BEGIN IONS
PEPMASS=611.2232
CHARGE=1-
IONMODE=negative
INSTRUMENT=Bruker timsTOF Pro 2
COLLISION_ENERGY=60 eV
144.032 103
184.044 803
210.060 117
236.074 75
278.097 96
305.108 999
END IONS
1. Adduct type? [2M-H]-
2. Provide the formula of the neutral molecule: C12H12F2N8
3. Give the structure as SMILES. n12ncnc1nc(C(F)F)cc2N1CC(c2n[nH]c(C)n2)C1
4. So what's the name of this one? 3-{1-[5-(difluoromethyl)-[1,2,4]triazolo[1,5-a]pyrimidin-7-yl]azetidin-3-yl}-5-methyl-1H-1,2,4-triazole
